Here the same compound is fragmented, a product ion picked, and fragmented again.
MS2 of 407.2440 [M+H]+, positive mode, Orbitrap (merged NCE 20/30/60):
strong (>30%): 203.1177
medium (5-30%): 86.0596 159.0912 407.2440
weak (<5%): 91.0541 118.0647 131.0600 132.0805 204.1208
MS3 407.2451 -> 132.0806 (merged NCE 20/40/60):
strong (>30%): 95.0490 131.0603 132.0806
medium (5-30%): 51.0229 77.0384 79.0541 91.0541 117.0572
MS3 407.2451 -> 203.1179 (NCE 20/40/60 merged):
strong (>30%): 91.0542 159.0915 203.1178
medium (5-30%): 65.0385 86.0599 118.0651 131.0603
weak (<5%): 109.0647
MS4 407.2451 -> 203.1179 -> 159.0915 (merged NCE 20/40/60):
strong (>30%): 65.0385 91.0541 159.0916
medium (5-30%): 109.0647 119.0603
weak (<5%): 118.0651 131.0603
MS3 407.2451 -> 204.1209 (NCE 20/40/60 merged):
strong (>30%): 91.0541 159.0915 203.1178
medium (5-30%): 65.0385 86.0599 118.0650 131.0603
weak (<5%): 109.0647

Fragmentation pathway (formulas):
C24H31N4O2+ -(C12H16N2O)-> C12H15N2O+ -(C2H4O)-> C10H11N2+
FORMULA	C24H30N4O2
SMILES	Cc1ccc(N=C(C(=Nc2ccc(C)cc2)N2CCOCC2)N2CCOCC2)cc1
NAME	4-methyl-N-{2-[(4-methylphenyl)imino]-1,2-dimorpholin-4-ylethylidene}aniline
